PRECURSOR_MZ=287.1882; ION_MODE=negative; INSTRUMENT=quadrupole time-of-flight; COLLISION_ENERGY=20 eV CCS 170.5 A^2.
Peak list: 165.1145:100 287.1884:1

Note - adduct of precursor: [M-H]-. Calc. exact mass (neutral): 288.1950. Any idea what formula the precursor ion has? C16H23N4O-. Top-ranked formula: C16H24N4O. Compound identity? 2-(cyclohex-1-en-1-yl)-1-[3-(1H-imidazol-2-yl)-4-methylpiperazin-1-yl]ethan-1-one. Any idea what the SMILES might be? CN1CCN(C(=O)CC2=CCCCC2)CC1c1ncc[nH]1.
